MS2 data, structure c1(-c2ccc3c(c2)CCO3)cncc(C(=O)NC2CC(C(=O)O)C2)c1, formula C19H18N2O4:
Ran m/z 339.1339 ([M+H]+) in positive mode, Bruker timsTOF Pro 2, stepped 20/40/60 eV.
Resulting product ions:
  peak_mz   rel_int annotation
  339.136      1000 C19H19N2O4+
  267.114       305 C16H15N2O2+
  196.077       239 C13H10NO+
  197.084       177 C13H11NO+
  224.076       108
  167.074        46   C12H9N+
  168.081        45  C12H10N+
  252.090        43 C15H12N2O2+
